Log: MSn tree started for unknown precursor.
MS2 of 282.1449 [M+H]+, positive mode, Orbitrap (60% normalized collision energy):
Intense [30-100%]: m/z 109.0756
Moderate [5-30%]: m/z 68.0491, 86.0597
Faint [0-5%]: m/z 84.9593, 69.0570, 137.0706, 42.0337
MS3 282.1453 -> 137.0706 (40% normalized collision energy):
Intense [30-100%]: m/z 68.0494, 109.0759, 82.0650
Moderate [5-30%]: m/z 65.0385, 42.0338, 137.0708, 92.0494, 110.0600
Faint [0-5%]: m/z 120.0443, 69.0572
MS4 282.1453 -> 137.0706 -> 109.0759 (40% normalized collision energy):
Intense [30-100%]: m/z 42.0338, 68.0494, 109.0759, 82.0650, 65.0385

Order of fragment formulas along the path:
C13H20N3O4+ -(C6H11NO3)-> C7H9N2O+ -(CO)-> C6H9N2+
{"formula": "C13H19N3O4", "smiles": "Cc1n[nH]c(C)c1CC(=O)N1CCOC(CC(=O)O)C1"}
